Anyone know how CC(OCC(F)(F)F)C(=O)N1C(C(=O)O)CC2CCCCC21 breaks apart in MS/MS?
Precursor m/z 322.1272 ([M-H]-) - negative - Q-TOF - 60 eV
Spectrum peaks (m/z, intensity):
79.000 100
168.103 95
68.996 90
99.007 18
122.098 16
176.108 4
178.126 4
140.036 3
Ion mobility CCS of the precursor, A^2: 172.0
